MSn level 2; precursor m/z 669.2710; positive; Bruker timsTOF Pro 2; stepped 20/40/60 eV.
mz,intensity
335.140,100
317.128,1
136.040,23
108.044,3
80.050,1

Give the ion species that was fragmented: [2M+H]+. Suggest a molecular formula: C20H18N2O3. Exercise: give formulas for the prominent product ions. 335.140 C20H19N2O3+, 136.040 C7H6NO2+. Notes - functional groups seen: amide; benzene ring; pyridine. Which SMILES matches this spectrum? Cc1ccc(Oc2ccccc2NC(=O)c2ccn(C)c(=O)c2)cc1.
